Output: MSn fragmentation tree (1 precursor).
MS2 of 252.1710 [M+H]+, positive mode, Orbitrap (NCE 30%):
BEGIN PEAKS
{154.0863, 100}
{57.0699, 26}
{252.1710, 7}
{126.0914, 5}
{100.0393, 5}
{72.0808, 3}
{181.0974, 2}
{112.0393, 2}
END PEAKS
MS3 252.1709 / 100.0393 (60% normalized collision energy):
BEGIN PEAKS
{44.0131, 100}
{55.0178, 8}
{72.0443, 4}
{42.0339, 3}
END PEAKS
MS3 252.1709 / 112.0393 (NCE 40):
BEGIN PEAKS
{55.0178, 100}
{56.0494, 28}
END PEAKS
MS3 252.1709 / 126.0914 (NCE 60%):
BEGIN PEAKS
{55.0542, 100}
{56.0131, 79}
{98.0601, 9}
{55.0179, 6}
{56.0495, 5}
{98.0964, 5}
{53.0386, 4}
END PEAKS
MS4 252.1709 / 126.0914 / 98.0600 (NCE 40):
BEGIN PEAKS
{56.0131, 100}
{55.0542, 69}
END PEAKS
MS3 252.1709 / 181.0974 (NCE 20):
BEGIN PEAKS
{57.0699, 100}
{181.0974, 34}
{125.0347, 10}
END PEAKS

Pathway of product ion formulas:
C13H22N3O2+, minus C6H10N2O gives C7H12NO+, minus C2H4 gives C5H8NO+
C13H22N3O2+, minus C4H9N gives C9H13N2O2+
Molecular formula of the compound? C13H21N3O2
Suggested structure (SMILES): CC(C)(C)c1noc(CCC(=O)N2CCCC2)n1
